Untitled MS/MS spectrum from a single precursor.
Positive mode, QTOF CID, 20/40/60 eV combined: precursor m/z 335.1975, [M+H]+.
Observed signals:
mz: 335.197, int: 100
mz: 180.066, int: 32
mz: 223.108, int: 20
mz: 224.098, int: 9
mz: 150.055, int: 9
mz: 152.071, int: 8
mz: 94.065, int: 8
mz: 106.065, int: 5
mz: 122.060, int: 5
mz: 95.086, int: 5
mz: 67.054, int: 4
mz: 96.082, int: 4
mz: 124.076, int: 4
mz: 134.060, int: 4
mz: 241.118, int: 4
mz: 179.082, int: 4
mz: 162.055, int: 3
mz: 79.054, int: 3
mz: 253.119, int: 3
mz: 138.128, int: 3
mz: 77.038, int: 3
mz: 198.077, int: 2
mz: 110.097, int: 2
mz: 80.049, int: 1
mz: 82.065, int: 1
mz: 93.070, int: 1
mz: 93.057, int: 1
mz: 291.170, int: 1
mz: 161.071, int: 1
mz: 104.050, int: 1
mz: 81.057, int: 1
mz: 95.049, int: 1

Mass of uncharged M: 334.1893
Assign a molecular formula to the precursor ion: C18H27N2O4+
Which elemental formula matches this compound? C18H26N2O4
Tentative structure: O=C(c1coc(C2CCOCC2)n1)N1CCOCC(C2CCC2)C1
Compound: 6-cyclobutyl-4-[2-(oxan-4-yl)-1,3-oxazole-4-carbonyl]-1,4-oxazepane
